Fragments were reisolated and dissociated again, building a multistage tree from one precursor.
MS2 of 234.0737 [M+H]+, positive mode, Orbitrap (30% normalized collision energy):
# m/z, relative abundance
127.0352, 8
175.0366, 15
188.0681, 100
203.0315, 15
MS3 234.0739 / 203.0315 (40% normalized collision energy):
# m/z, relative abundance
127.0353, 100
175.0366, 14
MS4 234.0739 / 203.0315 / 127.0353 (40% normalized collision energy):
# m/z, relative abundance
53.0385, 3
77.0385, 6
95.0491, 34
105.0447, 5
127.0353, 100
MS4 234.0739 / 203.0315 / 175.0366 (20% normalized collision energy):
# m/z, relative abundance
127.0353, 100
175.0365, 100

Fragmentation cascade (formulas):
C10H11F3NO2+, minus CH5N gives C9H6F3O2+, minus C2HFO2 gives C7H5F2+
C10H11F3NO2+, minus CH5N gives C9H6F3O2+, minus CO gives C8H6F3O+
What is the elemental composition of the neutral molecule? C10H10F3NO2. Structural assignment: CNC(C(=O)O)c1ccc(C(F)(F)F)cc1.
